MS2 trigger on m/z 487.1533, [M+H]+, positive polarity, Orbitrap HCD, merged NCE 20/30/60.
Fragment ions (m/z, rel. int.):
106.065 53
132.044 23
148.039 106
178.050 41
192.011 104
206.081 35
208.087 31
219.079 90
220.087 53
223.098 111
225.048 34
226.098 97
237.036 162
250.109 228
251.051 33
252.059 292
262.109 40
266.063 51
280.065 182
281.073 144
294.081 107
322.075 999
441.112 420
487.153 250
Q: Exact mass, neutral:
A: 486.1474
Q: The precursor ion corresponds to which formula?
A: C25H23N6O3S+
Q: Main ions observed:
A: 441.112 C23H17N6O2S+, 322.075 C16H12N5OS+, 250.109 C14H12N5+
Q: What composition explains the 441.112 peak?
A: C23H17N6O2S+
Q: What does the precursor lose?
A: C2H6O (ethanol) to 441.112
Q: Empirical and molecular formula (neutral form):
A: C25H22N6O3S
Q: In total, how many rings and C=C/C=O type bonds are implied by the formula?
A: 18
Q: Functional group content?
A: ester; amide; thioether; benzene ring; pyrazole
Q: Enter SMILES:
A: CCOC(=O)c1ccccc1NC(=O)CSc1nnc2c3cc(-c4ccc(C)cc4)nn3ccn12
